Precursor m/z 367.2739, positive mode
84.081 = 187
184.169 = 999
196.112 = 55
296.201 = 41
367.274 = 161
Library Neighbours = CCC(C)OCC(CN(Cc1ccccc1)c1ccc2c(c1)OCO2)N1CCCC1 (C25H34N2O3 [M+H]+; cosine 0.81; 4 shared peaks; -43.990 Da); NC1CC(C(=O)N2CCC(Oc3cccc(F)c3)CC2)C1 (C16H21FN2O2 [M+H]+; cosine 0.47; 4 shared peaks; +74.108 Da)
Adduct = [M+H]+
Candidate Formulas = C14H32F2N8O (-0.2 ppm), C16H38N4O3S (+0.4 ppm), C24H34N2O (-1.3 ppm), C19H34F4N2 (+2.2 ppm), C18H39ClN2O3 (+4.6 ppm); 8 CHNOPSFCl formulas within 5 ppm
Formula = C24H34N2O
Fragments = 296.201 C20H26NO+, 196.112 C14H14N+, 184.169 C11H22NO+, 84.081 C5H10N+
Class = Benzene and substituted derivatives / Phenylmethylamines
Groups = tertiary amine; aniline nitrogen; benzene ring; pyrrolidine
Name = bepridil
Smiles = CC(C)COCC(CN(Cc1ccccc1)c1ccccc1)N1CCCC1
Instrument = Orbitrap ID-X
Collision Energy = NCE 20%
